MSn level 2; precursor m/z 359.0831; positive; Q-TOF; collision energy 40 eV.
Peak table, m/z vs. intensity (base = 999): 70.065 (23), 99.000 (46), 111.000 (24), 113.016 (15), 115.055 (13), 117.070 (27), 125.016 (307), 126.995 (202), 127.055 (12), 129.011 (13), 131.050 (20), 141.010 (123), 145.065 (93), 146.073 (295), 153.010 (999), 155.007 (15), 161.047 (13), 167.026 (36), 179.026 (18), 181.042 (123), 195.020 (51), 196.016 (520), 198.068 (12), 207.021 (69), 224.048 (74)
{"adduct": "[M+H]+", "formula": "C15H19ClN2O4S", "smiles": "O=C(NC1CCS(=O)(=O)C1)N1CCC(Oc2ccc(Cl)cc2)C1"}
